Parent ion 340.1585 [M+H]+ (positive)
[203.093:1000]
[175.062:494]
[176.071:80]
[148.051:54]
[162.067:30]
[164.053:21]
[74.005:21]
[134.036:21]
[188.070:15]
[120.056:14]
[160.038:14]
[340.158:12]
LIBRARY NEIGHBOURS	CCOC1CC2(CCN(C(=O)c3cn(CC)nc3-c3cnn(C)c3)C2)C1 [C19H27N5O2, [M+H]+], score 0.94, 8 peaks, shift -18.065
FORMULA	C15H19F2N5O2
FRAGMENTS	203.093 C10H11N4O+, 175.062 C8H7N4O+, 148.051 C7H6N3O+
SMILES	CCn1cc(C(=O)N2CCOC(C(F)F)C2)c(-c2cnn(C)c2)n1
NAME	4-[2-(difluoromethyl)morpholine-4-carbonyl]-1-ethyl-1'-methyl-1H,1'H-3,4'-bipyrazole
INSTRUMENT	Bruker timsTOF Pro 2
COLLISION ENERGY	40 eV
CCS	182.0
